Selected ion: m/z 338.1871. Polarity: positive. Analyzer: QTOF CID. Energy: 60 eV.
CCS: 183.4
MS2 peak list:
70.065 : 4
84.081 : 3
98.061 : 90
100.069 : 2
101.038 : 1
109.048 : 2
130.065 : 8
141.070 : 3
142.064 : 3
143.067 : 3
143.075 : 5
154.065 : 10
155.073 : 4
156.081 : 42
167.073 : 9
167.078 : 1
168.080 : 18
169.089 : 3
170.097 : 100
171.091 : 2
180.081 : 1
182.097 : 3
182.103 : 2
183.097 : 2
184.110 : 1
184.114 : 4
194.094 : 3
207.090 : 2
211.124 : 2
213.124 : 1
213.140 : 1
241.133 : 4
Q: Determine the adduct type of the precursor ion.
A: [M+H]+
Q: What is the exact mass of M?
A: 337.1790
Q: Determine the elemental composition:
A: C20H23N3O2
Q: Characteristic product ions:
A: 70.065 = pyrrolinium (proline/pyrrolidine immonium)
Q: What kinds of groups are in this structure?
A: amide; lactam; benzene ring; pyridine; piperidine
Q: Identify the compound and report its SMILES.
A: CN1C(=O)CCC1C(=O)N1CCC(c2cccc3cnccc23)CC1
Q: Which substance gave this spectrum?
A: 5-[4-(isoquinolin-5-yl)piperidine-1-carbonyl]-1-methylpyrrolidin-2-one
